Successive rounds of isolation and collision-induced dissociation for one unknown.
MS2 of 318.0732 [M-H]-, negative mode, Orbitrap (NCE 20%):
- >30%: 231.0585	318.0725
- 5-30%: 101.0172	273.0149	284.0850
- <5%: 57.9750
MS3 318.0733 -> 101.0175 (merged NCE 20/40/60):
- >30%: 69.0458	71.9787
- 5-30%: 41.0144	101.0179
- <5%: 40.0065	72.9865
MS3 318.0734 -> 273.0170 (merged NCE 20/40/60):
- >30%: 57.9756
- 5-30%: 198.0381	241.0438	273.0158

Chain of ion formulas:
C15H16N3OS2- -(C12H11NOS)-> C3H5N2S-
C15H16N3OS2- -(C2H7N)-> C13H9N2OS2-
Give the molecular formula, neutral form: C15H17N3OS2. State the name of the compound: N-ethyl-2-[(5-methyl-4-phenyl-3-thienyl)carbonyl]hydrazinecarbothioamide. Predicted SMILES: CCNC(=S)NNC(=O)c1csc(C)c1-c1ccccc1.
